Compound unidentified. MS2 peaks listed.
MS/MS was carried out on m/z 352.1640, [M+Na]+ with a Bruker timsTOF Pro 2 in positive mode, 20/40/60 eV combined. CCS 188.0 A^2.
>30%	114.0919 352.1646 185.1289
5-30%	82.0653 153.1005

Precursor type [M+Na]+; M(neutral) = 352.1640 - 22.9892 = 329.1748 Da.
Taking C18H23N3O3 from the 36 candidates at 10 ppm (+2.5 ppm error, RDBE 9).
Top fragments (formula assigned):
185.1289 C9H17N2O2+, loss of C9H6NNaO
153.1005 C6H14N2NaO+, loss of C12H9NO2
114.0919 C6H12NO+, loss of C12H11N2NaO2
82.0653 C5H8N+, loss of C13H15N2NaO3
Portions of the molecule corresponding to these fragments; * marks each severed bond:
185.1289 *CN1CCCC1(COC)C(=O)NC
114.0919 *N1CCCC1(*)COC
Annotation: CNC(=O)C1(COC)CCCN1Cc1cc(-c2ccccc2)on1, C18H23N3O3
